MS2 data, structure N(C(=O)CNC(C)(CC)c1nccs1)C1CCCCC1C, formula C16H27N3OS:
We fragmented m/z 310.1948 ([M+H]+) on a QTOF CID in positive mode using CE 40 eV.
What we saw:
84.0810|20% "C5H10N+"
97.1016|9% "C7H13+"
98.0065|17%
99.0143|5%
125.0299|8% "C6H7NS+"
129.1030|23% "C6H13N2O+"
140.0535|100% "C7H10NS+"
225.1961|18% "C13H25N2O+"
